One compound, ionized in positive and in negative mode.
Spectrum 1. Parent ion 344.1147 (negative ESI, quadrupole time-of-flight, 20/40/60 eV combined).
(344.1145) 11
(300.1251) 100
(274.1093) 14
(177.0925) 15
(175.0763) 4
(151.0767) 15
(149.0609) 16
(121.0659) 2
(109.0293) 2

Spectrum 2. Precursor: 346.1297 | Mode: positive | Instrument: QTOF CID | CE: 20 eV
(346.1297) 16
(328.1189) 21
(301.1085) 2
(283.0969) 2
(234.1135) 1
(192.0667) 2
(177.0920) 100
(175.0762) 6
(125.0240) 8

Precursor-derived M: 345.1220 from 344.1147 as [M-H]-; 345.1224 from 346.1297 as [M+H]+.
{"formula": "C18H19NO6", "fragments": "from the [M+H]+ precursor, 328.1189 C18H18NO5+, 177.0920 C11H13O2+, 175.0762 C11H11O2+, 125.0240 C6H5O3+", "smiles": "o1c(CNC(=O)C(C)(C)c2ccc3c(c2)OCCO3)ccc1C(=O)O"}
